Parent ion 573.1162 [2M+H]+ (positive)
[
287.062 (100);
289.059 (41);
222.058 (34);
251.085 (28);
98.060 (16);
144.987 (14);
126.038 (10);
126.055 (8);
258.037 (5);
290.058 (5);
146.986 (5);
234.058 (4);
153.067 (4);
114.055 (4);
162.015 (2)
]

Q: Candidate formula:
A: C12H15ClN2O2S
Q: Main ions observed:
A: 222.058 C11H12NO2S+; 144.987 C6H6ClS+; 126.055 C6H8NO2+; 126.038 C6H8NS+; 98.060 C5H8NO+
Q: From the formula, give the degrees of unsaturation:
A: 6
Q: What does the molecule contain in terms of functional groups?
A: amide; lactam; thiophene; aryl chloride
Q: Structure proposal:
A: O=C1CCC(C(=O)NCCc2ccc(Cl)s2)CN1
Q: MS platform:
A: Bruker timsTOF Pro 2
Q: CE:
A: 20/40/60 eV combined
Q: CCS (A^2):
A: 221.9
